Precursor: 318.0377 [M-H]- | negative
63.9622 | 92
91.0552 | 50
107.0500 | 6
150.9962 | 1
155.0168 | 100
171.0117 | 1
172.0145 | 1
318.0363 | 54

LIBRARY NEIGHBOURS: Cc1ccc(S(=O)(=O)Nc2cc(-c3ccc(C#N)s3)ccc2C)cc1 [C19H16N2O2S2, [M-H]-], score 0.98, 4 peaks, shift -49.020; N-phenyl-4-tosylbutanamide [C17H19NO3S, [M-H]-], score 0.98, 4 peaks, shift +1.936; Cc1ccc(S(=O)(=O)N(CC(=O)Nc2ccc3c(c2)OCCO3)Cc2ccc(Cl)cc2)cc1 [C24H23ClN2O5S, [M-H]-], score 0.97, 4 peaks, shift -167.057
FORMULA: C14H13N3O2S2
FRAGMENTS: 155.0168 C7H7O2S-, 91.0552 C7H7-, 63.9622 O2S-
SMILES: Cc1ccc2nsnc2c1NS(=O)(=O)c1ccc(C)cc1
INSTRUMENT: Orbitrap ID-X, MSn scans merged into one pseudo-MS2
COLLISION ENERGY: stepped or merged NCE 20/30/40/60
